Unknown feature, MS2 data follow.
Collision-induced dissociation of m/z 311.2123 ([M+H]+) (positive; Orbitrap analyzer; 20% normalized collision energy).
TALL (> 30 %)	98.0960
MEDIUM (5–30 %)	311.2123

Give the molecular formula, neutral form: C20H26N2O. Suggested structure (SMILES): c1cccc(COc2cccc(CNCC3CCNCC3)c2)c1.
